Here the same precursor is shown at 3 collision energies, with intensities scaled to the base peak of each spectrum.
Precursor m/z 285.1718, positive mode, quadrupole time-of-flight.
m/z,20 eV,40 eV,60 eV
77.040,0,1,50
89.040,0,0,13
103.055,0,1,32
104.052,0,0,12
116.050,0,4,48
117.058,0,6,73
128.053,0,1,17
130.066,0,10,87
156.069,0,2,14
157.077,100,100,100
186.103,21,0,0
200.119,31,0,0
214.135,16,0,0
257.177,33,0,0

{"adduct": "[M+H]+", "fragments": "257.177 C15H21N4+; 214.135 C13H16N3+; 200.119 C12H14N3+; 186.103 C11H12N3+; 157.077 C10H9N2+; 156.069 C10H8N2+; 77.040 C6H5+", "formula": "C16H20N4O", "smiles": "CC1C(=O)NCCCN1Cc1ccn(-c2ccccc2)n1"}
